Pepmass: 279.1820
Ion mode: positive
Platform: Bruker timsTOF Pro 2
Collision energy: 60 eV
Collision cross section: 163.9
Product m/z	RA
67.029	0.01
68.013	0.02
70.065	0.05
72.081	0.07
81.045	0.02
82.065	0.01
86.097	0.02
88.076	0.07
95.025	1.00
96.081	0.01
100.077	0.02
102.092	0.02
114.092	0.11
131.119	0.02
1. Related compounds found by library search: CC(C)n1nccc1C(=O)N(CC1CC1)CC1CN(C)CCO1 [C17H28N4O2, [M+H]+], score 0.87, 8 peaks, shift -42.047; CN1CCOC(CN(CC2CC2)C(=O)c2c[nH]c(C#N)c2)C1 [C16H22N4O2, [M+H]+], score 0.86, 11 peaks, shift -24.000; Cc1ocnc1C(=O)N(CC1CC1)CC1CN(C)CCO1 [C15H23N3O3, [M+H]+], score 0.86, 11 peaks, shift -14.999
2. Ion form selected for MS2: [M+H]+
3. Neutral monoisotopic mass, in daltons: 278.1743
4. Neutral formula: C14H22N4O2
5. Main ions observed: 114.092 C6H12NO+; 95.025 C4H3N2O+; 88.076 C4H10NO+; 72.081 C4H10N+; 70.065 C4H8N+
6. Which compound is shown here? N-(cyclopropylmethyl)-N-[(4-methylmorpholin-2-yl)methyl]-1H-pyrazole-4-carboxamide
7. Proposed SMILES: C1CC1CN(CC1CN(C)CCO1)C(=O)c1cn[nH]c1
